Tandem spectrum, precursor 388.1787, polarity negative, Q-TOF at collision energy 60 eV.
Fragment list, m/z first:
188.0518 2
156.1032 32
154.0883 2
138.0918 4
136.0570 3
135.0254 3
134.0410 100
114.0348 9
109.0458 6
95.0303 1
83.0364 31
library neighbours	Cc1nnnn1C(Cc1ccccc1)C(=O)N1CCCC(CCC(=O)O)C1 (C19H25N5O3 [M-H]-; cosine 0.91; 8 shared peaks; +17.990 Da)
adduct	[M-H]-
neutral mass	389.1863
candidate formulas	C19H24FN5O3 (-0.9 ppm), C14H27F4N5OS (-3.3 ppm), C20H33Cl2NO2 (-7.3 ppm), C20H22F3N5 (+8.3 ppm); 76 CHNOPSFCl formulas within 10 ppm
formula	C19H24FN5O3
fragments	156.1032 C8H14NO2-; 138.0918 C8H12NO-; 134.0410 C8H5FN-; 109.0458 C7H6F-; 83.0364 C2H3N4-
smiles	Cc1nnnn1C(Cc1ccc(F)cc1)C(=O)N1CCCC(CCC(=O)O)C1
